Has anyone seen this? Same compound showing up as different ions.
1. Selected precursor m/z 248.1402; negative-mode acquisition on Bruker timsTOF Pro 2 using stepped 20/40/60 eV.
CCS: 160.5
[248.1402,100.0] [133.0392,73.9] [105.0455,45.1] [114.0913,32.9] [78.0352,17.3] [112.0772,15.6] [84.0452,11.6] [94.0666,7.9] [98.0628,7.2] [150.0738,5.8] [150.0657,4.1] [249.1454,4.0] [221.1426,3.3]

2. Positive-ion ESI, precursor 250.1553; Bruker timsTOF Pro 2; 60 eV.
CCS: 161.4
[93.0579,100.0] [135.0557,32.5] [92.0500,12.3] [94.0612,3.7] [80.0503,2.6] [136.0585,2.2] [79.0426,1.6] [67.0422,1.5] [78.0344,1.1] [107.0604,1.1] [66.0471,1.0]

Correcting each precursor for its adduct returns 249.1475 from 248.1402 as [M-H]-, 249.1480 from 250.1553 as [M+H]+.
1. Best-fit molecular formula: C13H19N3O2
2. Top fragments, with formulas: from the [M-H]- precursor, 133.0392 C7H5N2O-; 114.0913 C6H12NO-; 112.0772 C6H10NO-; 105.0455 C6H5N2-; 78.0352 C5H4N-
3. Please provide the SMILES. C(NC(=O)N1CCCC1(C)CO)c1cccnc1
